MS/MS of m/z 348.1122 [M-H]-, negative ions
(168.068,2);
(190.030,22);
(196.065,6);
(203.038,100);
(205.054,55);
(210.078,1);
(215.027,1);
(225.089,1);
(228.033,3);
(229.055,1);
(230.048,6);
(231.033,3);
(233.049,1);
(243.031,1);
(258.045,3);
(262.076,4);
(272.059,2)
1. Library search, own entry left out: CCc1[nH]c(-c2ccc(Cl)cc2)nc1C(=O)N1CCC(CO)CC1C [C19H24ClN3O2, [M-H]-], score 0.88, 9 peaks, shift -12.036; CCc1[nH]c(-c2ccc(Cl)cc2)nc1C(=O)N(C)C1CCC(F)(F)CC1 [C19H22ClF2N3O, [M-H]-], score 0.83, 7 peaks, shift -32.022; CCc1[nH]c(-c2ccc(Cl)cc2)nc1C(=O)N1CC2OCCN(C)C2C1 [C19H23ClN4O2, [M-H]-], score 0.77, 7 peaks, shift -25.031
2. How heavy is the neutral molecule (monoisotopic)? 349.1193
3. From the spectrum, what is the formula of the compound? C17H20ClN3O3
4. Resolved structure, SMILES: CCc1[nH]c(-c2ccc(Cl)cc2)nc1C(=O)N(C)C1COCC1O
5. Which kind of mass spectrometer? Bruker timsTOF Pro 2
6. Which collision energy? 60 eV
7. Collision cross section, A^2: 184.3
